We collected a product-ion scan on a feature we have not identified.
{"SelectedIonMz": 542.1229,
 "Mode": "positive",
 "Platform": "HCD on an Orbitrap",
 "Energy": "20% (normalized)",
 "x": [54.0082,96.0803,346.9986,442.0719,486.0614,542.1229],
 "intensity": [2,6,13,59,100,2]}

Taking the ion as [M+H]+, the neutral mass is 542.1229 - 1.0073 = 541.1156 Da.
Elemental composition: C27H26BrF2N3O2, -3.7 ppm, RDBE 15.
My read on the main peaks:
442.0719 C22H19BrF2N3+, loss of a Boc group, as isobutene + CO2 (C5H8O2)
346.9986 C16H10BrF2N2+, loss of C11H17NO2
96.0803 C6H10N+, loss of C21H17BrF2N2O2
Interpreted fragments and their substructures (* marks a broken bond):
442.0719 *N1CC2(CC2)CC1c1ncc(-c2ccc3c(c2)C(F)(F)c2cc(Br)ccc2-3)[nH]1
346.9986 *c1ncc(-c2ccc3c(c2)C(F)(F)c2cc(Br)ccc2-3)[nH]1
96.0803 *C1CC2(CC2)CN1*
Compound: CC(C)(C)OC(=O)N1CC2(CC2)CC1c1ncc(-c2ccc3c(c2)C(F)(F)c2cc(Br)ccc2-3)[nH]1; Formula: C27H26BrF2N3O2
